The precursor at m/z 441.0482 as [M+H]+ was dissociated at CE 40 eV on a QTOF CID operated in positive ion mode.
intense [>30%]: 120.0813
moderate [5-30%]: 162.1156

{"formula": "C18H21BrN2O4S", "groups": "methoxy; aniline nitrogen; sulfonamide; benzene ring; piperazine; aryl bromide", "smiles": "COc1cc(S(=O)(=O)N2CCN(c3ccccc3)CC2)c(OC)cc1Br", "name": "1-(4-bromo-2,5-dimethoxybenzenesulfonyl)-4-phenylpiperazine"}
